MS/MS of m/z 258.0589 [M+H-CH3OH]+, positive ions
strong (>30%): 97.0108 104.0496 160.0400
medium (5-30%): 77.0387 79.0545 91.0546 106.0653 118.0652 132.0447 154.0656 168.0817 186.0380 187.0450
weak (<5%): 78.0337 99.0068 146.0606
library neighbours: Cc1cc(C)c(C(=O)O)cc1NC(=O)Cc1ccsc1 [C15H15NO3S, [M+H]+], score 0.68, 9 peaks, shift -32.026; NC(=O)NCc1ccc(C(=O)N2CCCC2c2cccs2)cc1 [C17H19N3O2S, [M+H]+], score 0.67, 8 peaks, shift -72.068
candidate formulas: C7H17ClFN5O2S (+1.0 ppm), C15H15NO3S (+2.0 ppm), C10H16ClN5OS (+4.9 ppm), C9H18Cl2FN3O2 (+6.3 ppm), C9H15ClF3N3O2 (-9.2 ppm); 36 CHNOPSFCl formulas within 10 ppm
formula: C15H15NO3S
smiles: COC(=O)c1ccc(C)c(NC(=O)Cc2ccsc2)c1
instrument: Bruker timsTOF Pro 2
collision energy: 40 eV
ccs: 154.6
